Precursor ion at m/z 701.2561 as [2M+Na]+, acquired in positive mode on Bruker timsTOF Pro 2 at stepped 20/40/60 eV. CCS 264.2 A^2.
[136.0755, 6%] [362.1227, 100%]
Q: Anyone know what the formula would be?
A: C17H17N5O3
Q: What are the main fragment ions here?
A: 362.1227 C17H17N5NaO3+; 136.0755 C8H10NO+
Q: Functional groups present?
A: methoxy, urea, benzene ring, pyridine
Q: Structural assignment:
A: COc1ccccc1C(NC(=O)Nc1cccnc1)c1noc(C)n1
Q: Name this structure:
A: 3-[(2-methoxyphenyl)(5-methyl-1,2,4-oxadiazol-3-yl)methyl]-1-(pyridin-3-yl)urea
